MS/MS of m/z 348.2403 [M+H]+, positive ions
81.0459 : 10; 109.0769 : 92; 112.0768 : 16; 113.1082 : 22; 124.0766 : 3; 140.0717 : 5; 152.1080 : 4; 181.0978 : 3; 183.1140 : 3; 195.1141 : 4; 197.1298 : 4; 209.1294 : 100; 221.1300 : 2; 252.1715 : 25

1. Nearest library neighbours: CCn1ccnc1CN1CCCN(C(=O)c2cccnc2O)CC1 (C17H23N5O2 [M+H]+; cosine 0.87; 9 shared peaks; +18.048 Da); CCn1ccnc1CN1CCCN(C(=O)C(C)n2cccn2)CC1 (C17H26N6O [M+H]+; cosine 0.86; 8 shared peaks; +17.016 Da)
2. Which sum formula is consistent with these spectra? C18H29N5O2
3. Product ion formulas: 252.1715 C13H22N3O2+; 209.1294 C11H17N2O2+; 109.0769 C6H9N2+
4. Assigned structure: C1CCC1(C(=O)NC)C(=O)N1CCCN(Cc2nccn2CC)CC1
5. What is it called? 1-{4-[(1-ethyl-1H-imidazol-2-yl)methyl]-1,4-diazepane-1-carbonyl}-N-methylcyclobutane-1-carboxamide
6. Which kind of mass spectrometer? Bruker timsTOF Pro 2
7. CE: 40 eV
8. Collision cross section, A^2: 180.0
